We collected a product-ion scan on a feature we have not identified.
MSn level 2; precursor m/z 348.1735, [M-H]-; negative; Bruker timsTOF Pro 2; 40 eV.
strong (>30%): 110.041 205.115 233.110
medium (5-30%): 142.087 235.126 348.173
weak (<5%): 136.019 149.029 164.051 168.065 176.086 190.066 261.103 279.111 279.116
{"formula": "C18H24FN3O3", "groups": "amide, tertiary amine, benzene ring, piperidine, morpholine, aryl fluoride", "smiles": "O=C(Nc1ccc(F)cc1)C1CCN(CC(=O)N2CCOCC2)CC1", "name": "N-(4-fluorophenyl)-1-[2-(morpholin-4-yl)-2-oxoethyl]piperidine-4-carboxamide"}
